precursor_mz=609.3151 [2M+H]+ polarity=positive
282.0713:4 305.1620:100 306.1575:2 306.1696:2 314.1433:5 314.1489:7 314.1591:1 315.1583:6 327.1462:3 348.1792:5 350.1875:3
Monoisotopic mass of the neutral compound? 304.1535
Candidate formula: C15H20N4O3
Instrument: Bruker timsTOF Pro 2
Which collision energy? 40 eV
Collision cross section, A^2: 259.2
